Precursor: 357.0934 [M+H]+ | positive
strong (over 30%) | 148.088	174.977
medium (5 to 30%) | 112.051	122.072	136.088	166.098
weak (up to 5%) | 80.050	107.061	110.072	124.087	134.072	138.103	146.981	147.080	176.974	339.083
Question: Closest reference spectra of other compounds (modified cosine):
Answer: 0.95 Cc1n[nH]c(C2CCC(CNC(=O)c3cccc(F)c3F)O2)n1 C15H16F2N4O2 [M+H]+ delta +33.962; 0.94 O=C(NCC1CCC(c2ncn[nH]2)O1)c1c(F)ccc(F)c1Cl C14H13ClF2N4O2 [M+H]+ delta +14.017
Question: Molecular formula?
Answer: C15H15ClF2N4O2
Question: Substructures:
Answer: amide, benzene ring, aryl fluoride, aryl chloride
Question: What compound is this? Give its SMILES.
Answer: Cc1n[nH]c(C2CCC(CNC(=O)c3ccc(F)c(Cl)c3F)O2)n1
Question: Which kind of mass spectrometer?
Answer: Bruker timsTOF Pro 2
Question: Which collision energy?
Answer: 40 eV
Question: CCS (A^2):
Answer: 179.2
